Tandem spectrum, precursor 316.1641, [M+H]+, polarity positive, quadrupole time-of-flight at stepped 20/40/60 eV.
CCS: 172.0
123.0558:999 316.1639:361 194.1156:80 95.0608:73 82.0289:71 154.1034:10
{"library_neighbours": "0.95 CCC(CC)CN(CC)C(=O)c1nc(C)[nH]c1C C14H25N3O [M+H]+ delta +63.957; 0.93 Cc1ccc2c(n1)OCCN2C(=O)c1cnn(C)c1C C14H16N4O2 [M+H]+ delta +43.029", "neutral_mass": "315.1558", "formula": "C15H20F3N3O", "fragments": "194.1156 C9H15F3N+, 123.0558 C6H7N2O+, 95.0608 C5H7N2+, 82.0289 C4H4NO+", "groups": "amide; piperidine; imidazole; trifluoromethyl", "name": "6-(2,5-dimethyl-1H-imidazole-4-carbonyl)-9-(trifluoromethyl)-6-azaspiro[3.5]nonane", "smiles": "Cc1nc(C(=O)N2CCC(C(F)(F)F)C3(CCC3)C2)c(C)[nH]1"}
